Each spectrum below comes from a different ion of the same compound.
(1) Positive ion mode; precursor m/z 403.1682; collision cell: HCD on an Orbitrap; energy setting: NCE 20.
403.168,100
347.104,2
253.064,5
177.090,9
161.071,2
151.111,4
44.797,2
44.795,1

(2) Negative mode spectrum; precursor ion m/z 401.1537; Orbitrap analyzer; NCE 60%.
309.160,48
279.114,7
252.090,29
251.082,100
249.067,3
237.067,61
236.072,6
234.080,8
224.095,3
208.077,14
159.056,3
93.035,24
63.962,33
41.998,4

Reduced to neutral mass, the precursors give 402.1609 from 403.1682 as [M+H]+, 402.1610 from 401.1537 as [M-H]-.
What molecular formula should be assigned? C21H26N2O4S
Interpreted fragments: from the [M-H]- precursor, 309.160 C19H21N2O2-, 252.090 C15H12N2O2-, 251.082 C15H11N2O2-, 237.067 C14H9N2O2-, 63.962 O2S-
Give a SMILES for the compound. CCCCOc1ccc(C(=O)Nc2cc(N3CCCS3(=O)=O)ccc2C)cc1
